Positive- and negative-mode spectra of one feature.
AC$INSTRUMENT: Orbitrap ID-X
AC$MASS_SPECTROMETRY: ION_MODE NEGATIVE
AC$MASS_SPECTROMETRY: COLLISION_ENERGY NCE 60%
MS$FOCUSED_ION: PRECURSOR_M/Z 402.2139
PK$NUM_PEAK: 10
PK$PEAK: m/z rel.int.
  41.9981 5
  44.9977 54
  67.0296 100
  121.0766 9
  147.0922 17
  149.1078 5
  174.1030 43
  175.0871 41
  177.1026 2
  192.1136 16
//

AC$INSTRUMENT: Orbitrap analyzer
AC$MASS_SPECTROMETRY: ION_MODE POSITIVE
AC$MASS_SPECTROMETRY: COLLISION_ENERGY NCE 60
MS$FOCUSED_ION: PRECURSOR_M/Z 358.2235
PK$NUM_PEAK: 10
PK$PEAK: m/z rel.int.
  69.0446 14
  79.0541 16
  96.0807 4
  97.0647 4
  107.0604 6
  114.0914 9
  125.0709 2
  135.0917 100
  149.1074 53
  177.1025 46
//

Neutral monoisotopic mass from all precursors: 357.2157 from 402.2139 as [M+HCOO]-; 357.2162 from 358.2235 as [M+H]+.
Formula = C19H27N5O2
Fragments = from the [M+HCOO]- precursor, 192.1136 C10H14N3O-; 175.0871 C10H11N2O-; 174.1030 C10H12N3-; 147.0922 C9H11N2-; 67.0296 C3H3N2-
Smiles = O=C(CCc1n[nH]c2c1CCCC2)NC1CC(Cn2cccn2)CC1O
